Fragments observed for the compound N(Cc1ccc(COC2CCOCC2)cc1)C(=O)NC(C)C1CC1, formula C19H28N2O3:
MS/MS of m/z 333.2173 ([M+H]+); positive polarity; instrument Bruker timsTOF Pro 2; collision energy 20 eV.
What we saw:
231.1501	100
333.2179	98
163.0874	58
86.0966	21
120.0813	11
146.0607	7
105.0699	4
188.1438	4
129.1025	2
Collision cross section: 189.3
